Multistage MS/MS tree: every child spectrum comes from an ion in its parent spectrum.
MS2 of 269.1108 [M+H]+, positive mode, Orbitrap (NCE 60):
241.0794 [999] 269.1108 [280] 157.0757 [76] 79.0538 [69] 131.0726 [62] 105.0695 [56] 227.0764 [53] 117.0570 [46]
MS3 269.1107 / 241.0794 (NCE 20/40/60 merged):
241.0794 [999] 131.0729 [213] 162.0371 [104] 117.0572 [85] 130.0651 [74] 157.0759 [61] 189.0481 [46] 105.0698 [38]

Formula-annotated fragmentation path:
C16H17N2S+, minus C2H4 gives C14H13N2S+
Empirical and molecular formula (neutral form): C16H16N2S. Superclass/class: Imidazoles. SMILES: Cc1ccc(-c2cn3c4c(sc3n2)CCCC4)cc1. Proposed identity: Pifithrin-Beta.
